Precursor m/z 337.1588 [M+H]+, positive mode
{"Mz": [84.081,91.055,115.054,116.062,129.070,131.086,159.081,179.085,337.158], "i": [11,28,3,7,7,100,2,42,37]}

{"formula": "C17H24N2O3S", "fragments": "131.086 C10H11+; 129.070 C10H9+; 116.062 C9H8+; 91.055 C7H7+; 84.081 C5H10N+", "diagnostic_ions": "91.055 = benzyl/tropylium, 84.081 = tetrahydropyridinium (piperidine type)", "smiles": "c1cccc2c1CC(C(=O)N1CCC(NS(C)(=O)=O)CC1)CC2", "instrument": "Bruker timsTOF Pro 2", "collision_energy": "20/40/60 eV combined"}
